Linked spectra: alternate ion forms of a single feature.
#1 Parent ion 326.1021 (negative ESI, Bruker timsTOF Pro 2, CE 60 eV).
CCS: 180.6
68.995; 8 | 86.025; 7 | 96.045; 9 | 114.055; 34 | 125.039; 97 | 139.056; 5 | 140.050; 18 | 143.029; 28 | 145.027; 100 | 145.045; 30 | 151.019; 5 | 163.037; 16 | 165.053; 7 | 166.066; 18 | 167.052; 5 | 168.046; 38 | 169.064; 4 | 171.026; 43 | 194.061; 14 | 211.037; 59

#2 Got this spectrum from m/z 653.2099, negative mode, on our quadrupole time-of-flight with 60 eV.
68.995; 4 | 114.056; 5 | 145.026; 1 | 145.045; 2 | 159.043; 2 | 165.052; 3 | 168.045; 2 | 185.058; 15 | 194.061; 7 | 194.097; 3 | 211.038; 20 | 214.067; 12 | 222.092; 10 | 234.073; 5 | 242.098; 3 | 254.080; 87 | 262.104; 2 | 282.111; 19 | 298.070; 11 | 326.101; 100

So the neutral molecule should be 327.1094 from 326.1021 as [M-H]-, 327.1086 from 653.2099 as [2M-H]-.
formula	C16H16F3NO3
fragments	from the [2M-H]- precursor, 326.101 C16H15F3NO3-; 298.070 C14H11F3NO3-; 282.111 C15H15F3NO-; 254.080 C13H11F3NO-; 211.038 C11H6F3O-
smiles	O=C(NC1(C(=O)O)CCC1)C1CC1c1ccccc1C(F)(F)F
name	1-{2-[2-(trifluoromethyl)phenyl]cyclopropaneamido}cyclobutane-1-carboxylic acid
